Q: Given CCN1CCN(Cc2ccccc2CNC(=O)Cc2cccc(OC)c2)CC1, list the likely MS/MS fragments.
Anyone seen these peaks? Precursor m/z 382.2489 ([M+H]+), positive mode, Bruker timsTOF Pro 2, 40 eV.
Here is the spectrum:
strong (>30%): 120.0812 [C8H10N+]
medium (5-30%): 121.0651 [C8H9O+] 223.1127 [C16H15O+] 217.1705 [C14H21N2+] 208.0888 105.0704 [C8H9+] 93.0705 [C7H9+] 382.2506 [C23H32N3O2+]
weak (<5%): 268.1343 [C17H18NO2+] 91.0548 [C7H7+] 209.0966 [C15H13O+] 113.1080 [C6H13N2+] 118.0663 [C8H8N+] 115.1235 [C6H15N2+]
Collision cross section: 193.1
